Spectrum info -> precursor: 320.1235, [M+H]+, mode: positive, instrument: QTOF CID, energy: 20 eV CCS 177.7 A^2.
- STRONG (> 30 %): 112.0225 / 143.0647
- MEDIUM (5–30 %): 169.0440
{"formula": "C16H18FN3OS", "rdbe": "9", "smiles": "Cc1nc(CN(C)C(=O)NC2CC2c2cccc(F)c2)cs1"}
